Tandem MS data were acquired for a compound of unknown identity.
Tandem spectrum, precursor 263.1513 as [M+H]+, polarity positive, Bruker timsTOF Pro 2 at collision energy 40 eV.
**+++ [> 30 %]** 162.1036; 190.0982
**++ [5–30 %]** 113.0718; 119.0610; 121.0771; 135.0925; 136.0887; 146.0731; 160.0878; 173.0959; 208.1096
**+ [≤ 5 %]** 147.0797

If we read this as [M+H]+, the neutral should be 263.1513 - 1.0073 = 262.1440 Da.
Neutral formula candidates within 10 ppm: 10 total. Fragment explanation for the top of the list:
C13H18N4O2 +4.0 ppm, 100%
C8H19ClN8 +7.3 ppm, 38%
C8H18F4N4O +9.0 ppm, 45%
C8H16F2N8 -9.8 ppm, 39%
No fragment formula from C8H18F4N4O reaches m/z 208.1096, yet C13H18N4O2 explains it as C10H14N3O2+.
C13H18N4O2 accounts for the largest share of fragment intensity and is selected (+4.0 ppm, RDBE 7).
The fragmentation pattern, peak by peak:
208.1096 C10H14N3O2+, loss of C3H5N
190.0982 C10H12N3O+, loss of C3H7NO
162.1036 C9H12N3+, loss of C4H7NO2
160.0878 C9H10N3+, loss of C4H9NO2
136.0887 C7H10N3+, loss of C6H9NO2
135.0925 C8H11N2+, loss of C5H8N2O2
121.0771 C7H9N2+, loss of C6H10N2O2
119.0610 C7H7N2+, loss of C6H12N2O2
113.0718 C5H9N2O+, loss of C8H10N2O
Structural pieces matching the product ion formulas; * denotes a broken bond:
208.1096 *C(=O)CN(*)c1ccnc(C(=O)N(C)C)c1
190.0982 *c1cc(N2CCN(C)C(=O)C2)ccn1
113.0718 *N1CCN(C)C(=O)C1
Which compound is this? N,N-dimethyl-4-(4-methyl-3-oxopiperazin-1-yl)pyridine-2-carboxamide, C13H18N4O2, SMILES CN(C)C(=O)c1cc(N2CCN(C)C(=O)C2)ccn1.
